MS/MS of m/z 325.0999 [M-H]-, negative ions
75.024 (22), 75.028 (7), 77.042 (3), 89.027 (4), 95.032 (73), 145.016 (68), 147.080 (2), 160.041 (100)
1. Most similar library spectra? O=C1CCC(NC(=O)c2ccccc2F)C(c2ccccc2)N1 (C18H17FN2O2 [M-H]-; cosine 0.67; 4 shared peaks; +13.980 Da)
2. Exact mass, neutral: 326.1067
3. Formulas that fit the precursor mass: C11H15FN8OS (-0.6 ppm), C18H15FN2O3 (+1.6 ppm), C12H17F3N2O5 (-5.5 ppm), C11H12F2N8O2 (+6.3 ppm); 63 CHNOPSFCl formulas within 10 ppm
4. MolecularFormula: C18H15FN2O3
5. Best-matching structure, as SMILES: c1ccc(C(C)NC(=O)c2ccc3c(c2)C(=O)N(C)C3=O)cc1F
6. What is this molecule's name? N-[1-(3-fluorophenyl)ethyl]-2-methyl-1,3-dioxo-2,3-dihydro-1H-isoindole-5-carboxamide
7. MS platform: Bruker timsTOF Pro 2
8. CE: 60 eV
9. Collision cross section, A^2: 180.2
